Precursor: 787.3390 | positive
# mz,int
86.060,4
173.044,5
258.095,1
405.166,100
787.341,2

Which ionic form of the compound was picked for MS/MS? [2M+Na]+. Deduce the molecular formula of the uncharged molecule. C19H22N6O3. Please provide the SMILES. n1oc(-c2cnn(C)c2)nc1C1COCCN1C(=O)Nc1cccc(CC)c1. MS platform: Bruker timsTOF Pro 2. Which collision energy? stepped 20/40/60 eV. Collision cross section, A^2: 272.4.
